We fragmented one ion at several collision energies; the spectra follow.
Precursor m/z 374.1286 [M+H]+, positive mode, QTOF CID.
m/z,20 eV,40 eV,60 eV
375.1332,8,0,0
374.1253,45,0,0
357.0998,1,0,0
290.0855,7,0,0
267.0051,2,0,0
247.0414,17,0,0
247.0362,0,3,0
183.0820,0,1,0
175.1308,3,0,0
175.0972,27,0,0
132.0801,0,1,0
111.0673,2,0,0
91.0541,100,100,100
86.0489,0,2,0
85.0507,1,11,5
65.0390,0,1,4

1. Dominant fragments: 247.0414 C13H11O3S+, 91.0541 C7H7+, 85.0507 C2H5N4+
2. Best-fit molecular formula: C17H19N5O3S
3. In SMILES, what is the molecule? CC(NS(=O)(=O)c1ccc(OCc2ccccc2)cc1)c1nnnn1C
